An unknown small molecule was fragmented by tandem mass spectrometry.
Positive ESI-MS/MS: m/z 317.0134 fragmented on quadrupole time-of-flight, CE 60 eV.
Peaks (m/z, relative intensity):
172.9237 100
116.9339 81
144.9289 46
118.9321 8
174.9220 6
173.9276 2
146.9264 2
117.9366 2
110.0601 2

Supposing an [M+H]+ ion, M works out to 317.0134 - 1.0073 = 316.0061 Da.
The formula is C11H13BrN2O4 (+0.8 ppm, RDBE 6).
What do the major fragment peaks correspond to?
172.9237 C5H2BrO2+, loss of C6H12N2O2
144.9289 C4H2BrO+, loss of C7H12N2O3
116.9339 C3H2Br+, loss of C8H12N2O4
Each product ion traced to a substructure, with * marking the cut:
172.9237 *C(=O)c1coc(Br)c1
144.9289 *c1coc(Br)c1
All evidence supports C11H13BrN2O4 with the connectivity NC(=O)C1(O)CCCN(C(=O)c2coc(Br)c2)C1.
